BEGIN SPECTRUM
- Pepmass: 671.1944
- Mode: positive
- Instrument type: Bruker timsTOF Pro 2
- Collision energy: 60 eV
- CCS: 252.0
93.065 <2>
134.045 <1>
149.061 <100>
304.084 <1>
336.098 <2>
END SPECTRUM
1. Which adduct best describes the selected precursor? [2M+H]+
2. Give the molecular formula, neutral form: C15H17N3O4S
3. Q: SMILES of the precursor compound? COC(=O)CCc1nnc(NCc2ccc3c(c2)OCCO3)s1
4. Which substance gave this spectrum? methyl 3-(5-{[(2,3-dihydro-1,4-benzodioxin-6-yl)methyl]amino}-1,3,4-thiadiazol-2-yl)propanoate
